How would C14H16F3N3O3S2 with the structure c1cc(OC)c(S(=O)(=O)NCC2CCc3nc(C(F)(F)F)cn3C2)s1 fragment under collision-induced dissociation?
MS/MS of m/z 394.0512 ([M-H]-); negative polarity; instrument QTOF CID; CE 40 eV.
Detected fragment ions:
{"masses": [82.997,97.984,98.992,113.006,113.978,146.958,148.026,161.946,162.954,189.066,191.980,394.052],
 "heights": [14,100,31,13,25,19,29,43,29,91,16,54],
 "annotation": ["","","C4H3OS-","C5H5OS-","","C4H3O2S2-","","","C4H3O3S2-","C8H8F3N2-","C5H6NO3S2-","C14H15F3N3O3S2-"]}
Ion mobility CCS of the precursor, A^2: 185.1
